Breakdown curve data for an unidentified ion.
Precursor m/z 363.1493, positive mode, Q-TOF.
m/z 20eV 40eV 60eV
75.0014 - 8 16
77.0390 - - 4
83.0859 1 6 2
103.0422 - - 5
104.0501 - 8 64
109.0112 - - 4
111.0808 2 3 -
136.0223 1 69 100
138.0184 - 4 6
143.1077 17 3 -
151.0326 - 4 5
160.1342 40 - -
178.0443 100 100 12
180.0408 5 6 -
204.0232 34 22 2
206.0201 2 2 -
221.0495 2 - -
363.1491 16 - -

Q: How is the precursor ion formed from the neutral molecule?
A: [M+H]+
Q: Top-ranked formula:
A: C17H22N4O3S
Q: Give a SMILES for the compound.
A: c1(-c2nsc(NC(=O)NC(CC)(CC)CC(=O)OC)n2)ccccc1
Q: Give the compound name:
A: methyl 3-ethyl-3-{[(3-phenyl-1,2,4-thiadiazol-5-yl)carbamoyl]amino}pentanoate
